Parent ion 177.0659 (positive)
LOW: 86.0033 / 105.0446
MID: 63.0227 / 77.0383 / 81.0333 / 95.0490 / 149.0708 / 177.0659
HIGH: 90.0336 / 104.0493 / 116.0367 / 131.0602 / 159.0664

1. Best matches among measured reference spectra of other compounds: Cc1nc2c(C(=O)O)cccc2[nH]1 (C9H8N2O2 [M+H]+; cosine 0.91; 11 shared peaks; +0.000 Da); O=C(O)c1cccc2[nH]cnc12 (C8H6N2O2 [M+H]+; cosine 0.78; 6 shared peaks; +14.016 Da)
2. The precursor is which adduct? [M+H]+
3. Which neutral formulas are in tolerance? C9H8N2O2 (+0.3 ppm)
4. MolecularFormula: C9H8N2O2
5. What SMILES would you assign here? c1ccc(C(=O)O)c2ncn(C)c12
6. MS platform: Orbitrap ID-X
7. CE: NCE 60
